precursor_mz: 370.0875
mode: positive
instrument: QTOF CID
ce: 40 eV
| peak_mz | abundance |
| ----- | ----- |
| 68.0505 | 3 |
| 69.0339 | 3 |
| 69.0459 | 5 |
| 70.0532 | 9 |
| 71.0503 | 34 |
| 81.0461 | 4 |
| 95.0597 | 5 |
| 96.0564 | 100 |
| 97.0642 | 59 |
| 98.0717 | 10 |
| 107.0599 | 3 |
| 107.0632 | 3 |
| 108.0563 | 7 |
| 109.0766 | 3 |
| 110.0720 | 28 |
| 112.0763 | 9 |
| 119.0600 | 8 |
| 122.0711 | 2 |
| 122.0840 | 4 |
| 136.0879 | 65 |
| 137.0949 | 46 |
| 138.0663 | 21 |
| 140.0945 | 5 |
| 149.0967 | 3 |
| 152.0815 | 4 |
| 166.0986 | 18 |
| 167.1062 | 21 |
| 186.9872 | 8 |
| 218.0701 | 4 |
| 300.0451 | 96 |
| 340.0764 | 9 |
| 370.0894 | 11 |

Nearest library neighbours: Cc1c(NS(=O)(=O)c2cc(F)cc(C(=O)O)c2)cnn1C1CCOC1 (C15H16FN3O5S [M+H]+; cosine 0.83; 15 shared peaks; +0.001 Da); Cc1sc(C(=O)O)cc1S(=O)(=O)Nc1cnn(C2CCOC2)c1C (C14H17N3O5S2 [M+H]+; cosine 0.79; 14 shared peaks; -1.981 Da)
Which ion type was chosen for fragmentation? [M+H]+
Neutral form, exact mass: 369.0795
What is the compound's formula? C15H16FN3O5S
Identify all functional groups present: carboxylic acid; sulfonamide; benzene ring; pyrazole; aryl fluoride
What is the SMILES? Cc1c(NS(=O)(=O)c2ccc(C(=O)O)cc2F)cnn1C1CCOC1
